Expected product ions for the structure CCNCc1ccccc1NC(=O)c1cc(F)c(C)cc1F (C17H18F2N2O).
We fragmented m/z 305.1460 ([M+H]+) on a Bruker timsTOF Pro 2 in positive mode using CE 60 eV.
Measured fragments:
strong (>30%): 155.031 [C8H5F2O+] 127.036 [C7H5F2+] 132.045 [C8H6NO+]
medium (5-30%): 77.040 104.050 101.021 107.030 141.052
weak (<5%): 78.035
CCS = 170.5
